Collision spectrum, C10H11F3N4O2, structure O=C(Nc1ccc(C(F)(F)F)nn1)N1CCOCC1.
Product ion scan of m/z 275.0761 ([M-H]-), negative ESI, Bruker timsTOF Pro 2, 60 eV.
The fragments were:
+++ 30-100%: 94.010 112.000 [C5F2N-] 162.028 [C5H3F3N3-]
++ 5-30%: 74.003 108.990 114.016 [C5H2F2N-] 132.006 [C5HF3N-]
+ 0-5%: 135.019 160.000
